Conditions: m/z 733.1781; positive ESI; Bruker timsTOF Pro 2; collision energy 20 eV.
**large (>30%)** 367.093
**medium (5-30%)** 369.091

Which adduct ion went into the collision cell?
[2M+H]+
What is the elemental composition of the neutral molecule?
C17H16F2N2O3S
